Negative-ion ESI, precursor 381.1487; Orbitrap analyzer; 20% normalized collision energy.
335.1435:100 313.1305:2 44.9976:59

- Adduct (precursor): [M+HCOO]-
- Molecular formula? C17H24N2O3S
- Assign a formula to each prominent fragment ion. 335.1435 C17H23N2O3S-
- Neutral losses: CH2O2 (formic acid from the adduct) to 335.1435
- What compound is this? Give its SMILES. CCS(=O)(=O)N1CCCc2ccc(NC(=O)C3CCCC3)cc21
